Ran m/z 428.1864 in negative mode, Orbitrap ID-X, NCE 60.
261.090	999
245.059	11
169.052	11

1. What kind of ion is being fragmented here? [M-H]-
2. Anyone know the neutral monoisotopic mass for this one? 429.1932
3. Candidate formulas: C18H37FNO3PS2 (+0.1 ppm), C22H28ClN5O2 (+1.2 ppm), C16H32FN3O7S (-1.9 ppm); 59 CHNOPSFCl formulas within 5 ppm
4. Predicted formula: C22H28ClN5O2
5. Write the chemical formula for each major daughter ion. 261.090 C13H14ClN4-
6. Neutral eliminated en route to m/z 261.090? C9H13NO2
7. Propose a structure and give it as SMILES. CC(=O)NC1CCCC(C(=O)Nc2cc(-c3cnn4c3CC(C)(C)C4)c(Cl)cn2)C1
